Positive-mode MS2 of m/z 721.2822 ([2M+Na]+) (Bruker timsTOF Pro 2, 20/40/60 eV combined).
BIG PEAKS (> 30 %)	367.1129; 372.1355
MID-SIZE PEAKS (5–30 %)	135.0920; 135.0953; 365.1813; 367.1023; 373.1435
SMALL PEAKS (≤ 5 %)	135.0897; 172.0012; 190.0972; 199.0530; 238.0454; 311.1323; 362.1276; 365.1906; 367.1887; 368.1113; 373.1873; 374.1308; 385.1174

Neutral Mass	349.1460
Formula	C17H23N3O3S
Fragments	372.1355 C17H23N3NaO3S+, 135.0920 C8H11N2+
Smiles	CCOc1ccc(S(=O)(=O)NCc2cnn3c2CCCC3)cc1C
